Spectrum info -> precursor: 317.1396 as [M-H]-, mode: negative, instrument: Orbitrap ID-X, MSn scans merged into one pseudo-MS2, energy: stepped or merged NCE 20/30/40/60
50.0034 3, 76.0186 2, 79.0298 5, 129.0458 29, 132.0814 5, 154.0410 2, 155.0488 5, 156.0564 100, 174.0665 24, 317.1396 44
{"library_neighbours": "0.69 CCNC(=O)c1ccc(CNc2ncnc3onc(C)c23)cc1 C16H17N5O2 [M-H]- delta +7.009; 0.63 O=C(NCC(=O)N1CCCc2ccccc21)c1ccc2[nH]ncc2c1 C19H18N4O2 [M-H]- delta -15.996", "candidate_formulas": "C11H22N6O3S (-1.7 ppm), C19H18N4O (-3.7 ppm), C19H23FOS (+4.8 ppm); 21 CHNOPSFCl formulas within 5 ppm", "formula": "C19H18N4O", "precursor_ion": "C19H17N4O-", "fragments": "156.0564 C9H6N3-, 132.0814 C9H10N-, 79.0298 C4H3N2-", "name": "N-[(3,4-DIMETHYLPHENYL)METHYL]-6-(PYRIMIDIN-5-YL)PYRIDINE-3-CARBOXAMIDE", "smiles": "Cc1ccc(CNC(=O)c2ccc(-c3cncnc3)nc2)cc1C"}
